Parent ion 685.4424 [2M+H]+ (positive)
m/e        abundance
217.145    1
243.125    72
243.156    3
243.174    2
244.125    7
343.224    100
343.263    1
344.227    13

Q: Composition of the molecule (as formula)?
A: C18H26N6O
Q: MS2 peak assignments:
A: 343.224 C18H27N6O+, 243.125 C13H15N4O+
Q: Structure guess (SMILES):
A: Cc1cc(C)nc(-n2cc(C(=O)N3CCCNCC3)c(C(C)C)n2)n1
Q: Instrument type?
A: Bruker timsTOF Pro 2
Q: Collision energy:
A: 40 eV
Q: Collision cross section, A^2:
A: 267.7
